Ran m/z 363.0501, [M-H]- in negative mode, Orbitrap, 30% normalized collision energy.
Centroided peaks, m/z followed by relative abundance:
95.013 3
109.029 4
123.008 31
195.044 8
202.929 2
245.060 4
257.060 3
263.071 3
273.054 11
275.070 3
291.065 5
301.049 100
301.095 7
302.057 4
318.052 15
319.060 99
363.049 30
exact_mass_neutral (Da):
364.0583
What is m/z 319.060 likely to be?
C19H11O5-
Write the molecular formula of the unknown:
C20H12O7
Rings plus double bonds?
15
Any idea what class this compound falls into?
1-benzopyrans
Give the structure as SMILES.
c12ccccc1C(=O)OC21c2ccc(O)c(O)c2Oc2c1ccc(O)c2O
Name:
Gallein
